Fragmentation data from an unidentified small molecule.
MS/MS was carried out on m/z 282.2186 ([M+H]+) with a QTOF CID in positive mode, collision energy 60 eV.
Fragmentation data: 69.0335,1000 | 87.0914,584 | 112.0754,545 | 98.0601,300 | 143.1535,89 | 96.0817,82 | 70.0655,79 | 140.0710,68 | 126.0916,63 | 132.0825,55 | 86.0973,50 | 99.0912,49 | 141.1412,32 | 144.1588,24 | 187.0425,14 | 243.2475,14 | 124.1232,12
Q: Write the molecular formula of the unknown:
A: C15H27N3O2
Q: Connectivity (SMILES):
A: CC(C)CN1CCN(C(=O)C2CC(C)CC(=O)N2)CC1
